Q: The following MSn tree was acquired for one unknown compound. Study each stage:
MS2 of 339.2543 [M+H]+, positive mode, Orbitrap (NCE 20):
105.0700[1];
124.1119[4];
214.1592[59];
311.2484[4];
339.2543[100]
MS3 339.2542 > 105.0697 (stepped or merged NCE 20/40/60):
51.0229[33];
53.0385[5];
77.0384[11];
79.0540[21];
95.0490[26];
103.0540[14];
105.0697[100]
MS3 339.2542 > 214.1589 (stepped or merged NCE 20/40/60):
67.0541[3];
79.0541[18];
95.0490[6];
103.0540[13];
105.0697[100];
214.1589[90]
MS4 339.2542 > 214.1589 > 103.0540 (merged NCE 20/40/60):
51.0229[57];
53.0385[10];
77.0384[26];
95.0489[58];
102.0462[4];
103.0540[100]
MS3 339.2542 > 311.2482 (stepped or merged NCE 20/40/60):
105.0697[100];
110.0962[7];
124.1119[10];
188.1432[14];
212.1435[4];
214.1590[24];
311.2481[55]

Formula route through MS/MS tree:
C21H31N4+ -(C13H22N4)-> C8H9+
C21H31N4+ -(C6H11N3)-> C15H20N+ -(C7H13N)-> C8H7+
C21H31N4+ -(N2)-> C21H31N2+
{"formula": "C21H30N4", "smiles": "CC(C)(C)c1cn(C2CC3CCC(C2)N3CCc2ccccc2)nn1"}
